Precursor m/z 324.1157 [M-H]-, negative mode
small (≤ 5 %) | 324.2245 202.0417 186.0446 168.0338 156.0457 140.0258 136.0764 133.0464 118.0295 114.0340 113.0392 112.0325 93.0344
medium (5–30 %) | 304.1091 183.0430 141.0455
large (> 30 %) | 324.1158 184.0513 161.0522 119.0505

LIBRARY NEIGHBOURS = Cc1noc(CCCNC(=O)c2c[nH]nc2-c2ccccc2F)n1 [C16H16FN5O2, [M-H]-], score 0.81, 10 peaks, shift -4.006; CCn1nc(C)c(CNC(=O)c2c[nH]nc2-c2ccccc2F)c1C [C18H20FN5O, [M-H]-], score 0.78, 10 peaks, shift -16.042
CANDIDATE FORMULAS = C18H16FN3O2 (+1.0 ppm), C11H24N3O4PS (+1.4 ppm), C15H17F2N3O3 (-2.5 ppm), C18H19N3OS (-5.9 ppm), C12H18F3N3O4 (-6.0 ppm); 45 CHNOPSFCl formulas within 10 ppm
FORMULA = C18H16FN3O2
NEUTRAL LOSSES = FH (hydrogen fluoride) to 304.1091
SMILES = CC(NC(=O)c1c[nH]nc1-c1ccccc1F)c1cccc(O)c1
NAME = 3-(2-fluorophenyl)-N-[(1S)-1-(3-hydroxyphenyl)ethyl]-1H-pyrazole-4-carboxamide
INSTRUMENT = Bruker timsTOF Pro 2
COLLISION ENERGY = 20/40/60 eV combined
CCS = 176.6
